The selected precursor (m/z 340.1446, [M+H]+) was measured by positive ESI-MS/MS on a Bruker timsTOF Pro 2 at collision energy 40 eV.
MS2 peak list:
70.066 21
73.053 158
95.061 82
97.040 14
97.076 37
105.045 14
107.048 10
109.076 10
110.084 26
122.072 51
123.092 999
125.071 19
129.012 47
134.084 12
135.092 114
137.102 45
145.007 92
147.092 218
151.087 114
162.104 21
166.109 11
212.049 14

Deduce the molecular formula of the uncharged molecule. C14H21N5O3S. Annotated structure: c1cnn(C)c1S(=O)(=O)N1CC(OC)CC1c1nc(C)c(C)[nH]1.
